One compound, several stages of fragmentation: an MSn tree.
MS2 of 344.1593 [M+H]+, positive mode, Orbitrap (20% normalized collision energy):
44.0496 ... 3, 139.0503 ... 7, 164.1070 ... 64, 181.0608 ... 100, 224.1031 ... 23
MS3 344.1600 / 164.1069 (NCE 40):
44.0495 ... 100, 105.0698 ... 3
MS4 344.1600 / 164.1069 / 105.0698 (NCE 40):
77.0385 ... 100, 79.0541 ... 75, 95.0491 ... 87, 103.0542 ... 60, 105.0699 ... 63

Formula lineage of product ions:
C18H22N3O4+, minus C8H8N2O3 gives C10H14NO+, minus C2H5NO gives C8H9+
formula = C18H21N3O4
smiles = Cc1[nH]c(=O)[nH]c(=O)c1CCC(=O)N1CCOCC1c1ccccc1
